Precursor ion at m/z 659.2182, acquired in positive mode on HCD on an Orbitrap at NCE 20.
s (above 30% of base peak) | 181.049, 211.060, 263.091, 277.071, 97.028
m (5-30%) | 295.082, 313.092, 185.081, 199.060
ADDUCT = [M+H]+
FORMULA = C29H38O17
CLASS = Phenylpropanoids and polyketides > Tannins > Hydrolyzable tannins
GROUPS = ester; phenol; alcohol; methoxy; glycoside; benzene ring
SMILES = COc1cc(C(=O)OCC2(O)COC(OCC3OC(Oc4c(OC)cc(CO)cc4OC)C(O)C(O)C3O)C2O)cc(OC)c1O
